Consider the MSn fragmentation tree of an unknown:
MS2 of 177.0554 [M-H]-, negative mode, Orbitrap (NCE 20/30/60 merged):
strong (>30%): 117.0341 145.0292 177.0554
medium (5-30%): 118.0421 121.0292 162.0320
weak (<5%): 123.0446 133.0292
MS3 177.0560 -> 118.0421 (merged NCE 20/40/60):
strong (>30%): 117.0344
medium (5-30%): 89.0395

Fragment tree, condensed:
C10H9O3- -(C2H3O2)-> C8H6O-
- From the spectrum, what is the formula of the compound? C10H10O3
- NP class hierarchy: Shikimates and Phenylpropanoids > Phenylpropanoids (C6-C3) > Cinnamic acids and derivatives
- Which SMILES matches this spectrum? COC(=O)C=Cc1ccc(O)cc1
- Compound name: Methyl 4-hydroxycinnamate
